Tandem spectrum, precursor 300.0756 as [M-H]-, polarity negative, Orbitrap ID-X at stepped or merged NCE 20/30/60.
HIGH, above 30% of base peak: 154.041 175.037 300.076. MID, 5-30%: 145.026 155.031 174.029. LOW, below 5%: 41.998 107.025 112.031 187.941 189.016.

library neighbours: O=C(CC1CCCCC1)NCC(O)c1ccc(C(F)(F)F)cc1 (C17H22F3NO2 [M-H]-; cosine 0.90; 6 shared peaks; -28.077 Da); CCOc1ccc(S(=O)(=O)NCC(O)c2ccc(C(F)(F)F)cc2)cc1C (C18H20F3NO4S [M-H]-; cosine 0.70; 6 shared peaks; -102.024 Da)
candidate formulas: C10H18ClF2N3OS (+0.5 ppm), C11H8FN9O (-2.4 ppm), C13H11F4N3O (-3.2 ppm), C8H17FN3O6P (-3.4 ppm), C10H20FNO4S2 (+3.6 ppm); 20 CHNOPSFCl formulas within 5 ppm
formula: C13H11F4N3O
fragments: 112.031 C4H3FN3-
groups: alcohol; benzene ring; pyrimidine; trifluoromethyl; aryl fluoride
smiles: OC(CNc1ncc(F)cn1)c1ccc(C(F)(F)F)cc1
name: 2-[(5-fluoropyrimidin-2-yl)amino]-1-[4-(trifluoromethyl)phenyl]ethan-1-ol
